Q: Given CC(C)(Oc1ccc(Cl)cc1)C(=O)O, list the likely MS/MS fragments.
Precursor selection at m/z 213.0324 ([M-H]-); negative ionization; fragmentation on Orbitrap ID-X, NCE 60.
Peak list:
85.0290 3 C4H5O2-
91.0185 5 C6H3O-
126.9952 100 C6H4ClO-
